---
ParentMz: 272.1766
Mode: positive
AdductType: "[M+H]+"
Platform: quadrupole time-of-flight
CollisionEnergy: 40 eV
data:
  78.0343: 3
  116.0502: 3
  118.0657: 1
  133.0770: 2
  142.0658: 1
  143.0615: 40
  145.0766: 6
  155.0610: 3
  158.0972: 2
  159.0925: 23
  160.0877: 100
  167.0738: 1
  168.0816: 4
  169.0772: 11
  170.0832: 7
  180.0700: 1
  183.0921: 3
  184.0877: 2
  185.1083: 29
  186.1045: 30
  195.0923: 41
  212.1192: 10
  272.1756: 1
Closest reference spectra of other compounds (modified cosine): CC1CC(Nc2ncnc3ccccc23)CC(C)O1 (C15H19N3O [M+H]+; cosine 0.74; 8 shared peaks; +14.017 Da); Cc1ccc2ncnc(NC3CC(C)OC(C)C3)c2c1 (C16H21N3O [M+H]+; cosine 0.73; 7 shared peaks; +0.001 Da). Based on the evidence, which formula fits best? C16H21N3O. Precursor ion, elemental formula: C16H22N3O+. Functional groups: benzene ring; pyrimidine. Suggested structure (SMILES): Cc1ccc2ncnc(NC3CC(OC(C)C)C3)c2c1.
